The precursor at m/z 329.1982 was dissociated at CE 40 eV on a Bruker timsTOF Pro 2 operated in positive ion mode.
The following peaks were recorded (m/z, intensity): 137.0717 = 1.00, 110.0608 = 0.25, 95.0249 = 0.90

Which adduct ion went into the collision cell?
[M+H]+
Exact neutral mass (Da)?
328.1899
Which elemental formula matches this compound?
C18H24N4O2
Give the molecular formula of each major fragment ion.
137.0717 C7H9N2O+, 110.0608 C6H8NO+, 95.0249 C4H3N2O+
Loss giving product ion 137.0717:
C11H16N2O
Structure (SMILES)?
Cc1cnccc1OC1CCN(C(=O)c2cnn(C(C)C)c2)CC1
Compound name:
3-methyl-4-({1-[1-(propan-2-yl)-1H-pyrazole-4-carbonyl]piperidin-4-yl}oxy)pyridine
